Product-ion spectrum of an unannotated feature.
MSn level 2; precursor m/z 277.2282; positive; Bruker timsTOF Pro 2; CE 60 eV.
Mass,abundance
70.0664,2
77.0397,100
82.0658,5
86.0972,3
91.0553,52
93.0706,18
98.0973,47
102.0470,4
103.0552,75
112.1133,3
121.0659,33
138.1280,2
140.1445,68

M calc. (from [M+H]+): 277.2282 - 1.0073 = 276.2209 Da
6 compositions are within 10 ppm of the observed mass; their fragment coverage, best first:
C17H28N2O +2.8 ppm, 99%
C10H25FN8 +8.3 ppm, 32%
C14H29FN2O2 -1.4 ppm, 30%
Checked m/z 121.0659 again - fits C8H9O+ under C17H28N2O, nothing fits under C10H25FN8.
The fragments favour C17H28N2O (+2.8 ppm; RDBE 5).
Product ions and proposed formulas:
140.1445 C9H18N+, loss of C8H11NO
121.0659 C8H9O+, loss of C9H20N2
103.0552 C8H7+, loss of C9H22N2O
102.0470 C8H6+, loss of C9H23N2O
98.0973 C6H12N+, loss of C11H17NO
93.0706 C7H9+, loss of C10H20N2O
91.0553 C7H7+, loss of C10H22N2O; benzyl/tropylium
82.0658 C5H8N+, loss of C12H21NO
77.0397 C6H5+, loss of C11H24N2O; phenyl
Observed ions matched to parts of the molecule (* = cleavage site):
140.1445 *CC1CCN(CCC)CC1
121.0659 *C(C)c1cccc(O)c1
103.0552 *c1cccc(C(*)C)c1
102.0470 *c1cccc(C(*)C)c1
Annotation: CCCN1CCC(CNC(C)c2cccc(O)c2)CC1, C17H28N2O
